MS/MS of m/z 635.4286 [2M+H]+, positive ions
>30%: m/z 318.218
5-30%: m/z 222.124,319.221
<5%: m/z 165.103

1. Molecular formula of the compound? C18H27N3O2
2. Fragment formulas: 318.218 C18H28N3O2+; 222.124 C11H16N3O2+
3. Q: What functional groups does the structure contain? amide, urea, benzene ring
4. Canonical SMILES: O=C(NCc1cccc(NC(C)=O)c1)N(C)C1CCCCCC1
5. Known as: N-[3-({[cycloheptyl(methyl)carbamoyl]amino}methyl)phenyl]acetamide
6. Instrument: Bruker timsTOF Pro 2
7. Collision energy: 20 eV
8. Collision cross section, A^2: 251.8
